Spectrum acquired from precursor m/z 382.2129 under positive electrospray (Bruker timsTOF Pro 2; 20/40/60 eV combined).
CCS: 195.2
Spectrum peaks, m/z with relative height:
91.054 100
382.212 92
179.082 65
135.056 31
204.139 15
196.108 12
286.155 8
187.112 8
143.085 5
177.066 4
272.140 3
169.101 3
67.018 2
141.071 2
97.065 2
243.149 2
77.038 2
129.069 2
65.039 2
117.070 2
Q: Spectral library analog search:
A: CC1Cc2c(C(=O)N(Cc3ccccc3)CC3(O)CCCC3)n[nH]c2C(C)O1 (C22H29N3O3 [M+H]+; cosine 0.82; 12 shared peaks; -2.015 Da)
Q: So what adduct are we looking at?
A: [M+H-H2O]+
Q: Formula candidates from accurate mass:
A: C22H29N3O4 (+1.0 ppm), C16H30N7O3P (+3.5 ppm), C13H34N7O3PS (-4.9 ppm), C10H26F5N9O2 (+8.1 ppm), C17H35ClFN3O2S (+9.9 ppm); 65 CHNOPSFCl formulas within 10 ppm
Q: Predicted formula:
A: C22H29N3O4
Q: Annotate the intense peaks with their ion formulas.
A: 179.082 C9H11N2O2+, 135.056 C7H7N2O+, 91.054 C7H7+
Q: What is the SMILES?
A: CC1Cc2c(C(=O)N(Cc3ccccc3)CC3(O)CCOCC3)n[nH]c2C(C)O1
